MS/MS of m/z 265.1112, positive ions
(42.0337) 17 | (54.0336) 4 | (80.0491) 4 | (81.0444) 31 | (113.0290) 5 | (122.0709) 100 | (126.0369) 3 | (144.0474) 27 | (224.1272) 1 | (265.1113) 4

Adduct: [M]+
Formula: C12H17N4OS+
Np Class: Alkaloids > Nicotinic acid alkaloids
Smiles: Cc1ncc(C[n+]2csc(CCO)c2C)c(N)n1
Name: thiamine
Reported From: Escherichia coli, Homo sapiens, Trigonella foenum-graecum and 2 more
Instrument: Orbitrap ID-X
Collision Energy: stepped or merged NCE 15/20/60
